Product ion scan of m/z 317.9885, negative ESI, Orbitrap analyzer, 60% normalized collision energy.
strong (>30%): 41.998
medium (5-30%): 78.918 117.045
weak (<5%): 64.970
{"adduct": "[M-H]-", "neutral_mass": "318.9956", "formula": "C13H10BrN3O2", "fragments": "117.045 C7H5N2-; 78.918 Br-; 41.998 CNO-", "groups": "amide, benzene ring, furan, pyrazole, aryl bromide", "smiles": "O=C(NCc1[nH]nc2ccccc12)c1ccc(Br)o1", "name": "5-BROMO-N-[(1H-INDAZOL-3-YL)METHYL]FURAN-2-CARBOXAMIDE"}
